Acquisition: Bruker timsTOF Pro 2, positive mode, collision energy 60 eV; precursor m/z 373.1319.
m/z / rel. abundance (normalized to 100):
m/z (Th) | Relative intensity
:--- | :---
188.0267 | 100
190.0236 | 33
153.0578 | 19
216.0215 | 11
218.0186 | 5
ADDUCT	[M+H]+
FRAGMENTS	216.0215 C12H7ClNO+, 188.0267 C11H7ClN+, 153.0578 C11H7N+
FORMULA	C20H21ClN2O3
GROUPS	amide; benzene ring; pyridine; morpholine; aryl chloride
SMILES	O=C(c1cc(-c2ccccn2)ccc1Cl)N1CCOC2(CCOCC2)C1
